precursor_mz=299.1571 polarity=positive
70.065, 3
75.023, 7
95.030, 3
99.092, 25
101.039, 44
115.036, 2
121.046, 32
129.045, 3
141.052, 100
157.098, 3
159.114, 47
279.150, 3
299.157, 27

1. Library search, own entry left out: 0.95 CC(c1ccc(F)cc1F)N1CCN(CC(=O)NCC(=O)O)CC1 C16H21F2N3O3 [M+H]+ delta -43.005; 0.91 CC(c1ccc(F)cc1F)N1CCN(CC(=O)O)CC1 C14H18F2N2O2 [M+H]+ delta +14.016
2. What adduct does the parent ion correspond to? [M+H]+
3. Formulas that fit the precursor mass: C10H18N8O3 (-1.2 ppm), C15H20F2N2O2 (+1.8 ppm), C20H23Cl (+3.3 ppm), C10H23FN4O3S (+7.8 ppm), C21H18N2 (+9.5 ppm); 24 CHNOPSFCl formulas within 10 ppm
4. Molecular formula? C15H20F2N2O2
5. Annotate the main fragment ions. 159.114 C7H15N2O2+; 157.098 C7H13N2O2+; 141.052 C8H7F2+; 99.092 C5H11N2+; 75.023 C6H3+
6. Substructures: carboxylic acid, tertiary amine, benzene ring, piperazine, aryl fluoride
7. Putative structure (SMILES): C(=O)(O)CCN1CCN(C(C)c2ccc(F)cc2F)CC1
8. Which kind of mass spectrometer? Bruker timsTOF Pro 2
9. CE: 20/40/60 eV combined
10. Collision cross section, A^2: 169.0
